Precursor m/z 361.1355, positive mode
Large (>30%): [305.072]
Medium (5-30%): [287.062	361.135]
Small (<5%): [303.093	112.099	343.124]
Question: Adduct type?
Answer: [M+H]+
Question: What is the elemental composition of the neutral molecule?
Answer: C16H25ClN2O3S
Question: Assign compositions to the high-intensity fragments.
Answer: 305.072 C12H18ClN2O3S+; 303.093 C13H20ClN2O2S+; 287.062 C12H16ClN2O2S+
Question: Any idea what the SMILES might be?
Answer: CC1(C)CC(NCCNS(=O)(=O)c2cccc(Cl)c2)C(C)(C)O1
Question: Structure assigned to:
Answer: 3-chloro-N-{2-[(2,2,5,5-tetramethyloxolan-3-yl)amino]ethyl}benzene-1-sulfonamide
Question: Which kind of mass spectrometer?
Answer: Bruker timsTOF Pro 2
Question: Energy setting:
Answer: 20 eV
Question: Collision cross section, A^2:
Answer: 185.9
